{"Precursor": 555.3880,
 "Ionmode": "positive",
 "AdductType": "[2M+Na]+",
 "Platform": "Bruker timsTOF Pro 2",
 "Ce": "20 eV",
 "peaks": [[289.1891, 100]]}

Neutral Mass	266.1994
Formula	C15H26N2O2
Fragments	289.1891 C15H26N2NaO2+
